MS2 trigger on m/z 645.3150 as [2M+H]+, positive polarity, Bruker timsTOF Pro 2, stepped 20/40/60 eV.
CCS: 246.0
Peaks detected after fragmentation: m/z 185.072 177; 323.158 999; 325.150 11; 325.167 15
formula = C17H18N6O
groups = amide; benzene ring; pyrazole
smiles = c1(-n2ccc(C)n2)ccc(C(=O)N2CCn3c(C)nnc3C2)cc1
